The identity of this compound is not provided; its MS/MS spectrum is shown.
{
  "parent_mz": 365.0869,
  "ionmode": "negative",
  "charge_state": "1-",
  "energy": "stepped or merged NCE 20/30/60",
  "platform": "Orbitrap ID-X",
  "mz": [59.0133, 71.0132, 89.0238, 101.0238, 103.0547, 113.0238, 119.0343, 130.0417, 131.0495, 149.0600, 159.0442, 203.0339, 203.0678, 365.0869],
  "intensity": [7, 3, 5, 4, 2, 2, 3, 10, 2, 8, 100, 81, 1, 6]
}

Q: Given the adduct [M-H]-, what is the neutral mass? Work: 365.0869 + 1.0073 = 366.0942 Da.
5 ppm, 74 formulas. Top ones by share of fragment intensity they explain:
C18H19FO5S +1.2 ppm, 99%
C10H15FN6O8 +1.7 ppm, 99%
C11H11FN10O4 -1.9 ppm, 100%
C14H24ClN2O3PS +2.2 ppm, 98%
C17H18O9 -2.5 ppm, 99%
Tie-break: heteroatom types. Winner C17H18O9 (-2.5 ppm, RDBE 9); runner-up C11H11FN10O4 needs more element kinds.
Working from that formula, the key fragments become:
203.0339 C11H7O4-, loss of an anhydrohexose (C6H10O5)
159.0442 C10H7O2-, loss of C7H10O7
149.0600 C9H9O2-, loss of C8H8O7
130.0417 C9H6O-, loss of C8H11O8
59.0133 C2H3O2-, loss of C15H14O7; acetate or sugar cross-ring ion
Substructure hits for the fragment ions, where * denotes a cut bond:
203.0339 *Oc1cc2occc2cc1C=CC(=O)O
159.0442 *C=Cc1cc2ccoc2cc1O*
Best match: Psoralenoside (C17H18O9), SMILES O=C(O)C=Cc1cc2ccoc2cc1OC1OC(CO)C(O)C(O)C1O
Q: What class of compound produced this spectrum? Organic oxygen compounds > Organooxygen compounds
